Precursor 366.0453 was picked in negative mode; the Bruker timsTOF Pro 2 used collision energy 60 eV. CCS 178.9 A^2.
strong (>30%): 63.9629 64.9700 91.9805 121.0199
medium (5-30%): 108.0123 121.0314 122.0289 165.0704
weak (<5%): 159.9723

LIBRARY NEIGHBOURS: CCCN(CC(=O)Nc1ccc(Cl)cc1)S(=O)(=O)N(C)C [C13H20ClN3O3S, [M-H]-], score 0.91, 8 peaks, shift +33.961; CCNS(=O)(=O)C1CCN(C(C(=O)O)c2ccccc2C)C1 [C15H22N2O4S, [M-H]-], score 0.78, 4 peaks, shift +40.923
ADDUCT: [M-H]-
FORMULA: C13H19Cl2N3O3S
FRAGMENTS: 165.0704 C5H13N2O2S-; 122.0289 C3H8NO2S-; 121.0314 C4H9O2S-; 121.0199 C3H7NO2S-; 108.0123 C2H6NO2S-; 91.9805 CH2NO2S-; 64.9700 HO2S-; 63.9629 O2S-
SMILES: CCCN(CC(=O)Nc1cc(Cl)ccc1Cl)S(=O)(=O)N(C)C
